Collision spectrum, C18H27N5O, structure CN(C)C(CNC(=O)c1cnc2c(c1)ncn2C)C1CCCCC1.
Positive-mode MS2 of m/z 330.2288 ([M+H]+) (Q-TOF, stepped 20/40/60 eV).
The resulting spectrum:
330.2294  41
285.1718  42
189.0778  3
177.0778  15
160.0513  100
134.0717  6
132.0562  38
109.1014  6
105.0451  3
91.0293  3
67.0543  5
